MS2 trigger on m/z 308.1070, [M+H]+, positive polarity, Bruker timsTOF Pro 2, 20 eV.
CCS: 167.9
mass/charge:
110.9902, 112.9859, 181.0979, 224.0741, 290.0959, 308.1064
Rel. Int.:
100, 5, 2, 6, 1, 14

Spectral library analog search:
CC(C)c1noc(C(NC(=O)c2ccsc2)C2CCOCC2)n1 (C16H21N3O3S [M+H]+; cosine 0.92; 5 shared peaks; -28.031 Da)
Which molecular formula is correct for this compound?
C14H17N3O3S
Fragment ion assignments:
224.0741 C11H14NO2S+, 110.9902 C5H3OS+
Contained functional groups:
amide; thiophene
Molecular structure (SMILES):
O1CCC(C(NC(=O)c2ccsc2)c2nc(C)no2)CC1
